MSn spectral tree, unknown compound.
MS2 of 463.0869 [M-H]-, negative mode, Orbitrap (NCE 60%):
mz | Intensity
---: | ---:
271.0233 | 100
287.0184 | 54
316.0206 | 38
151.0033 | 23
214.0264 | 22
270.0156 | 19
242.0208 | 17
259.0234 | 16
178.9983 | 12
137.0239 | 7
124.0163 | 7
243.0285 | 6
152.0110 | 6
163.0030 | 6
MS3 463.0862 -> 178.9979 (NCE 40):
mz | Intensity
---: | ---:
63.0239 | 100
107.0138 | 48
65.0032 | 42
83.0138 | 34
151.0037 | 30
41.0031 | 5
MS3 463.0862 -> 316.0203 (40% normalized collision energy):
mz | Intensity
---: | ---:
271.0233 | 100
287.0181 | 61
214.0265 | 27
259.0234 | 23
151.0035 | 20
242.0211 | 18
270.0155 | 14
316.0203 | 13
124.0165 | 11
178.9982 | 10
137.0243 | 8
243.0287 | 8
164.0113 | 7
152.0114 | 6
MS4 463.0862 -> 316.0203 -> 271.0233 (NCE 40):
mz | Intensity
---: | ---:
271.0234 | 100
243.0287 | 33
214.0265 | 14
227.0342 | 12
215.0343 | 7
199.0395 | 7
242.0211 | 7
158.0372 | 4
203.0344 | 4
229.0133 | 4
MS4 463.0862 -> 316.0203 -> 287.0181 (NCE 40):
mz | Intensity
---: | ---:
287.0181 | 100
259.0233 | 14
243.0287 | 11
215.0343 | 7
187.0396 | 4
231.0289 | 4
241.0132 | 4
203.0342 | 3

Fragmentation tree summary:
C21H19O12- -(C6H11O4)-> C15H8O8- -(CHO2)-> C14H7O6-
C21H19O12- -(C6H11O4)-> C15H8O8- -(CHO)-> C14H7O7-
Q: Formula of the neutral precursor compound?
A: C21H20O12
Q: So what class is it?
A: Flavonoids / Flavonoid glycosides
Q: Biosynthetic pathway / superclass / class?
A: Shikimates and Phenylpropanoids; Flavonoids
Q: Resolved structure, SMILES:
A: CC1OC(Oc2c(-c3cc(O)c(O)c(O)c3)oc3cc(O)cc(O)c3c2=O)C(O)C(O)C1O
Q: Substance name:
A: Myricitrin
Q: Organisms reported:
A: Morella rubra, Vicia faba and 87 more
